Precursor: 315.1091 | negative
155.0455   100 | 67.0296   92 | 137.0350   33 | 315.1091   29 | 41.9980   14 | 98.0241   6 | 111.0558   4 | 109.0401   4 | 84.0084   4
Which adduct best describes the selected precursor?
[M-H]-
What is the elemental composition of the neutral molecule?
C15H16N4O4
Which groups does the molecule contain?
amide; imide; furan; pyrazole
Putative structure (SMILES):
O=C(CN1C(=O)CCC1=O)NCC(c1ccco1)n1cccn1
Instrument:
Orbitrap ID-X
Energy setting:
merged NCE 20/30/60
